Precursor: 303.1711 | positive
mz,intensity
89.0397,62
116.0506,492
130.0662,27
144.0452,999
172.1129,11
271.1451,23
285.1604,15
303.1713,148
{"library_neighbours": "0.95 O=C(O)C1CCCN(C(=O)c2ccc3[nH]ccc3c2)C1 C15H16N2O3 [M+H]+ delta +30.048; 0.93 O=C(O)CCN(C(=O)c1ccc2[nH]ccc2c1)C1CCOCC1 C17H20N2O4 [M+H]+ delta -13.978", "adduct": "[M+H]+", "candidate_formulas": "C14H23FN2O4 (-1.2 ppm), C17H22N2O3 (+2.6 ppm), C15H27O4P (-2.9 ppm), C17H25ClF2 (+8.4 ppm), C12H20F2N6O (-9.4 ppm); 21 CHNOPSFCl formulas within 10 ppm", "formula": "C17H22N2O3", "fragments": "144.0452 C9H6NO+, 116.0506 C8H6N+", "rdbe": "8", "smiles": "COCC1CN(C(=O)c2ccc3[nH]ccc3c2)CC(C)(C)O1", "instrument": "Bruker timsTOF Pro 2", "collision_energy": "stepped 20/40/60 eV", "ccs": "172.4"}
